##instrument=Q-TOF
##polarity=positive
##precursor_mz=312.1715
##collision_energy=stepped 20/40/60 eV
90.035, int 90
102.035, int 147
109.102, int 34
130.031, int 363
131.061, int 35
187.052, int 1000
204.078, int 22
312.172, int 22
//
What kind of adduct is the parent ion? [M+H]+
Neutral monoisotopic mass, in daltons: 311.1634
Elemental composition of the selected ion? C18H22N3O2+
Exercise: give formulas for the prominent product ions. 187.052 C10H7N2O2+; 131.061 C8H7N2+; 130.031 C8H4NO+; 109.102 C8H13+; 102.035 C7H4N+; 90.035 C6H4N+
Ion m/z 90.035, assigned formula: C6H4N+
To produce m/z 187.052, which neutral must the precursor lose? C8H15N
State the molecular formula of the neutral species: C18H21N3O2
Rings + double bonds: 10
Anyone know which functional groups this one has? amide, benzene ring
Which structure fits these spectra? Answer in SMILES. Cc1noc(-c2ccccc2C(=O)NC2CC23CCCCC3)n1
